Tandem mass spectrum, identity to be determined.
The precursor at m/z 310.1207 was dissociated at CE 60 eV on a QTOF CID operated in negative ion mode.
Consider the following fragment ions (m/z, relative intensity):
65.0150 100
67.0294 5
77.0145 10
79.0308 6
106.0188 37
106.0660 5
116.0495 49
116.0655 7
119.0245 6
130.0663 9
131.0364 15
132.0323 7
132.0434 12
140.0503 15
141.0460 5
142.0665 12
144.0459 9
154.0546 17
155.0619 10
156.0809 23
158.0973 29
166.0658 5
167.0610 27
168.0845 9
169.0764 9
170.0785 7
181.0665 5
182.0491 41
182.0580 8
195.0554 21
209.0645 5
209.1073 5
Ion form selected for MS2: [M-H]-
Theoretical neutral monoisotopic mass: 311.1270
Which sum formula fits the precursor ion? C17H16N3O3-
Which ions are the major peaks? 182.0491 C11H6N2O-; 116.0495 C8H6N-; 106.0188 C5H2N2O-
Suggest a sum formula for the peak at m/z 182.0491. C11H6N2O-
Which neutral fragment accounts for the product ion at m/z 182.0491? C6H10NO2
Determine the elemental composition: C17H17N3O3
RDBE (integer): 11
Substructures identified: carboxylic acid; amide; benzene ring
Identify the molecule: 5-(1,2,3,4,5,6-hexahydro-1-benzazocine-1-carbonyl)pyrazine-2-carboxylic acid
Structural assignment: O=C(O)c1cnc(C(=O)N2CCCCCc3ccccc32)cn1
